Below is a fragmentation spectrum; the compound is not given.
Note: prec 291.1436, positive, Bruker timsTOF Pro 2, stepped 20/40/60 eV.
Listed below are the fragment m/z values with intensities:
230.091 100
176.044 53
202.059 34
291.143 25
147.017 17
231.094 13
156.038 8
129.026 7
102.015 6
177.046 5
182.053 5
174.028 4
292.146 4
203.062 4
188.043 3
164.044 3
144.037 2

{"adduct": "[M+H]+", "precursor_ion": "C12H18F3N4O+", "fragments": "230.091 C10H11F3N3+, 202.059 C8H7F3N3+, 176.044 C6H5F3N3+", "formula": "C12H17F3N4O", "groups": "alcohol, secondary amine, aniline nitrogen, piperidine, pyrimidine, trifluoromethyl", "name": "2-({1-[4-(trifluoromethyl)pyrimidin-2-yl]piperidin-4-yl}amino)ethan-1-ol", "smiles": "OCCNC1CCN(c2nccc(C(F)(F)F)n2)CC1"}
